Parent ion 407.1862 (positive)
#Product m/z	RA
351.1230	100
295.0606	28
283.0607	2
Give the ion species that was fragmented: [M+H]+. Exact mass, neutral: 406.1780. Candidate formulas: C26H30S2 (+0.1 ppm), C25H26O5 (+2.2 ppm), C11H20F6N10 (+3.1 ppm); 61 CHNOPSFCl formulas within 5 ppm. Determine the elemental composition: C25H26O5. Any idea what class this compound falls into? Isoflav-2-enes. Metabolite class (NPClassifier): Shikimates and Phenylpropanoids > Isoflavonoids > Isoflavones. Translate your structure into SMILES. C(Cc1c(O)cc(O)c2c(=O)c(-c3ccc(O)c(CC=C(C)C)c3)coc12)=C(C)C. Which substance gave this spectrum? isolupalbigenin. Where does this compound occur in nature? Lupinus luteus, Ulex parviflorus, Ulex airensis, among others. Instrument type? Orbitrap ID-X. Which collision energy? NCE 30%.
